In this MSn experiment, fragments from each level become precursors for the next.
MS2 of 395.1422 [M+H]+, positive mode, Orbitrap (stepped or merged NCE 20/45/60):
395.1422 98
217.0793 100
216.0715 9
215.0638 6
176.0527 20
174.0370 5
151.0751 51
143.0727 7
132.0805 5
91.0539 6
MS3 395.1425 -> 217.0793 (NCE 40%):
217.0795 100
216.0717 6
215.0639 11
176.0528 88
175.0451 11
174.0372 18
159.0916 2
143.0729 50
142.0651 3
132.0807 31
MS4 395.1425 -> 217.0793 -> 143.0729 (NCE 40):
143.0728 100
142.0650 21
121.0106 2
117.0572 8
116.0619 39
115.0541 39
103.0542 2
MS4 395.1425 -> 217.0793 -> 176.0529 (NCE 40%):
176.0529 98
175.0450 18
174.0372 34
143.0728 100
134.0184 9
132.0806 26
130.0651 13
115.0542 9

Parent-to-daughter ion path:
C22H23N2O3S+ -(C10H10O3)-> C12H13N2S+ -(C2H4NS)-> C10H9N+
C22H23N2O3S+ -(C10H10O3)-> C12H13N2S+ -(C2H3N)-> C10H10NS+
Question: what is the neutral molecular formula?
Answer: C22H22N2O3S
Question: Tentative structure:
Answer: COc1cc(CC(=O)N2CCc3cc(-c4csc(C)n4)ccc32)cc(OC)c1
Question: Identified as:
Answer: 2-(3,5-DIMETHOXYPHENYL)-1-[5-(2-METHYL-1,3-THIAZOL-4-YL)-2,3-DIHYDRO-1H-INDOL-1-YL]ETHAN-1-ONE
